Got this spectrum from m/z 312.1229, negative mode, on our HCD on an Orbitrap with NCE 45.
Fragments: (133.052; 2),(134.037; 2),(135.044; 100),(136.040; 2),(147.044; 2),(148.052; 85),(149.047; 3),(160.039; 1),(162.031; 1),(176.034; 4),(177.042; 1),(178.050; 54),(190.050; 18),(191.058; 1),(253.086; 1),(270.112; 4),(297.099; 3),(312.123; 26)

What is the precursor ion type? [M-H]-. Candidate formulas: C13H19F4NO3 (+0.2 ppm), C10H23N3O6S (-1.9 ppm), C12H24ClNO6 (+3.1 ppm), C18H19NO4 (-3.9 ppm); 20 CHNOPSFCl formulas within 5 ppm. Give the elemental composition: C18H19NO4. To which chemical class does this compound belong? Benzenoids / Phenols. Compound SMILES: COc1ccc(CCNC(=O)C=Cc2ccc(O)c(O)c2)cc1. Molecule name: N-Caffeoyl O-methyltyramine.
